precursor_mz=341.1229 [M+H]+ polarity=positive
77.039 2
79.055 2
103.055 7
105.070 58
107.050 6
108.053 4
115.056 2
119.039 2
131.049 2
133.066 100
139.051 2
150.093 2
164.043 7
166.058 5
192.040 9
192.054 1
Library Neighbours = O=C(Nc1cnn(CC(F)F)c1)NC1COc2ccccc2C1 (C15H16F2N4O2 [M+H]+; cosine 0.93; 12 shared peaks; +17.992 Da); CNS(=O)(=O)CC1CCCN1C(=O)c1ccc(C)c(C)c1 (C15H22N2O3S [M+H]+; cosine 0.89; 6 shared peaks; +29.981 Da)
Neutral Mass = 340.1147
Formula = C15H15F3N4O2
Fragments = 192.040 C6H5F3N3O+, 166.058 C5H7F3N3+, 164.043 C5H5F3N3+, 105.070 C8H9+
Smiles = O=C(Nc1cnn(CC(F)(F)F)c1)NC1COc2ccccc2C1
Name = 1-(3,4-dihydro-2H-1-benzopyran-3-yl)-3-[1-(2,2,2-trifluoroethyl)-1H-pyrazol-4-yl]urea
Instrument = Bruker timsTOF Pro 2
Collision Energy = 40 eV
Ccs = 260.8
